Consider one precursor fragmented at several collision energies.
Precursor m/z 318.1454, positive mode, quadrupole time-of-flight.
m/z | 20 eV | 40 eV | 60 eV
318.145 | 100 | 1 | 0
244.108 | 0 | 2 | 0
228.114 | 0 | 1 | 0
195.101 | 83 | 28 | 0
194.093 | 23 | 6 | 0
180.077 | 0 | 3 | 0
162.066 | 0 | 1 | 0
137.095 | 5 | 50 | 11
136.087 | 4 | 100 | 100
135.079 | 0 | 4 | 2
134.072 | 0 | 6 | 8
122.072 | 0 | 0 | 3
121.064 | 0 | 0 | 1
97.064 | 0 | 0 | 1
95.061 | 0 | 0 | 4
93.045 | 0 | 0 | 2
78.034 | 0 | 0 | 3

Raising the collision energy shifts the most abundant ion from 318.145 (C16H20N3O4+) to 136.087 (C7H10N3+).
1. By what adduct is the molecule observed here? [M+H]+
2. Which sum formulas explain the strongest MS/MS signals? 194.093 C9H12N3O2+; 136.087 C7H10N3+
3. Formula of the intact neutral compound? C16H19N3O4
4. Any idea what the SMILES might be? O=C(OC)C1CCc2nnc(COc3ccc(OC)cc3)n2C1
